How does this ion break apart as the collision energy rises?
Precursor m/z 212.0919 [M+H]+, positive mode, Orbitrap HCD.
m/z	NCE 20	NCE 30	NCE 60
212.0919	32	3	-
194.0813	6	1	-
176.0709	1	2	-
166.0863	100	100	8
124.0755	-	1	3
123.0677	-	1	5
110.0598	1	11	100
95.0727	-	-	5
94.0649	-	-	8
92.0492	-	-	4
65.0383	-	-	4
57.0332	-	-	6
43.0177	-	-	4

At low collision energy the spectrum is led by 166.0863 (C9H12NO2+); at high energy, 110.0598 (C6H8NO+) takes over.
Peak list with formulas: 166.0863 C9H12NO2+, 110.0598 C6H8NO+. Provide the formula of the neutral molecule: C10H13NO4. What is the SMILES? Cc1ccn(CC(C)(O)C(=O)O)c(=O)c1.
